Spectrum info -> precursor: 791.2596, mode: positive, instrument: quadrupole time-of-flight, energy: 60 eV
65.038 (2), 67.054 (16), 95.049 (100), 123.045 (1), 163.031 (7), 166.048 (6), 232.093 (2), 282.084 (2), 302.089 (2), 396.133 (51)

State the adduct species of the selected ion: [2M+H]+
State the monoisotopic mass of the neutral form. 395.1257
Chemical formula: C19H17F4N3O2
Major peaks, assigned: 396.133 C19H18F4N3O2+; 95.049 C6H7O+; 67.054 C5H7+
Q: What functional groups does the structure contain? amide; benzene ring; pyrrolidine; trifluoromethyl; aryl fluoride; alkyne
Resolved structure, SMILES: CC(C)C#CC(=O)N1CCC(c2nc(-c3cccc(F)c3)no2)(C(F)(F)F)C1
